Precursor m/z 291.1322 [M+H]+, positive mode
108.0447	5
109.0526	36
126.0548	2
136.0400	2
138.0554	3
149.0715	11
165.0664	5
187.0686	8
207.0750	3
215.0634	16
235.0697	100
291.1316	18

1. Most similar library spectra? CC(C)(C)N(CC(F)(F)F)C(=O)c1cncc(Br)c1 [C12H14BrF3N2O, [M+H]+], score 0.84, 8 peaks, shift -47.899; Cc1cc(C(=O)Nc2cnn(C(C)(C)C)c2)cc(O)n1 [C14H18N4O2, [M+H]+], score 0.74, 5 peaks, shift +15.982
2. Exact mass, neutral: 290.1242
3. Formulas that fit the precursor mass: C13H17F3N2O2 (+2.5 ppm), C10H19ClN6O2 (-3.0 ppm), C15H18N2O4 (-6.0 ppm), C8H18N8O2S (-8.3 ppm); 26 CHNOPSFCl formulas within 10 ppm
4. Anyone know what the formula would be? C13H17F3N2O2
5. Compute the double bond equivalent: 5
6. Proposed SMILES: CC(C)CN(CC(F)(F)F)C(=O)c1ccn(C)c(=O)c1
7. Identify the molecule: 1-methyl-N-(2-methylpropyl)-2-oxo-N-(2,2,2-trifluoroethyl)-1,2-dihydropyridine-4-carboxamide
8. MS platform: Bruker timsTOF Pro 2
9. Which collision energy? 40 eV
10. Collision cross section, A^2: 164.3
